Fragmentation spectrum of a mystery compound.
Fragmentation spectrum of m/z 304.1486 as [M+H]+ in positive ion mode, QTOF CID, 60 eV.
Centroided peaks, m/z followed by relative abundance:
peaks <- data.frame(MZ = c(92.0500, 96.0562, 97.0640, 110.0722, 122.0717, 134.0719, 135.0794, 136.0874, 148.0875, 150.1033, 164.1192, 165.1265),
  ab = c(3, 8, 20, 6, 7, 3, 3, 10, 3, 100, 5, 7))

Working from [M+H]+: M = 304.1486 - 1.0073 = 303.1413 Da.
Taking C16H21N3OS from the 29 candidates at 10 ppm (+2.6 ppm error, RDBE 8).
So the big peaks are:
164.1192 C9H14N3+, loss of C7H8OS
150.1033 C8H12N3+, loss of C8H10OS
136.0874 C7H10N3+, loss of C9H12OS
134.0719 C7H8N3+, loss of C9H14OS
122.0717 C6H8N3+, loss of C10H14OS
110.0722 C5H8N3+, loss of C11H14OS
96.0562 C4H6N3+, loss of C12H16OS
Rough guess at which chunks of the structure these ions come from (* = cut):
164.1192 *Cc1nnc2n1CC(C)(C)CC2
150.1033 *c1nnc2n1CC(C)(C)CC2
Assigned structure COc1ccccc1SCc1nnc2n1CC(C)(C)CC2; molecular formula C16H21N3OS.
